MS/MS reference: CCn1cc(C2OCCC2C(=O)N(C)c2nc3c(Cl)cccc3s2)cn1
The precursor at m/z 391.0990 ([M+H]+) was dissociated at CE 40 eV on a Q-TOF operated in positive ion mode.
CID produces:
97.0291:6 109.0765:18 119.0609:6 123.0558:5 123.0922:6 137.0713:10 137.1078:8 147.0921:14 165.1027:16 183.9862:5 193.0976:17 199.0096:100
